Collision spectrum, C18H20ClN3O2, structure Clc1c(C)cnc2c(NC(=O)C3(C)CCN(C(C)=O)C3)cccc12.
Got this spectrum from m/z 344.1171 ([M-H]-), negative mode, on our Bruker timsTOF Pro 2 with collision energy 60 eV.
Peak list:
191.0385  1.00 [C10H8ClN2-]
112.0767  0.08 [C6H10NO-]
122.0586  0.07
95.0527  0.04
180.0305  0.04
